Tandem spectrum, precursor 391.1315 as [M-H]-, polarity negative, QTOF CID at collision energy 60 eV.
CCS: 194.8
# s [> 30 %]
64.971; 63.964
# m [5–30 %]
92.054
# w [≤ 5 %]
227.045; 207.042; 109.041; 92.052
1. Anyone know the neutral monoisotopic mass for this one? 392.1381
2. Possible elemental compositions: C13H27Cl2FN4O4 (-1.4 ppm), C17H23F3N2O3S (+1.6 ppm), C12H22Cl2N10O (+8.3 ppm), C16H31ClF2O2S2 (-8.7 ppm); 147 CHNOPSFCl formulas within 10 ppm
3. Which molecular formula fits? C17H23F3N2O3S
4. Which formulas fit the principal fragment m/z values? 92.054 C3H10NS-; 64.971 HO2S-; 63.964 O2S-
5. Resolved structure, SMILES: O=S(=O)(CCc1ccc2c(c1)CCO2)NC1CCN(CC(F)(F)F)CC1
6. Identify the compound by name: 2-(2,3-dihydro-1-benzofuran-5-yl)-N-[1-(2,2,2-trifluoroethyl)piperidin-4-yl]ethane-1-sulfonamide
